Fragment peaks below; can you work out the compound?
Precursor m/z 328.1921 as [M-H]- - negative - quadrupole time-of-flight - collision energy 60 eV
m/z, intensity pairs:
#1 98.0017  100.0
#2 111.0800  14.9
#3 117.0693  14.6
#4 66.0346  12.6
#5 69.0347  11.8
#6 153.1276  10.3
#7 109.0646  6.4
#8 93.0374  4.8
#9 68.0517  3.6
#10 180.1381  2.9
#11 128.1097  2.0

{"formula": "C20H27NO3", "smiles": "CC(C)CC(CC(=O)O)C(=O)N1CC2CC(c3ccccc3)C2C1"}
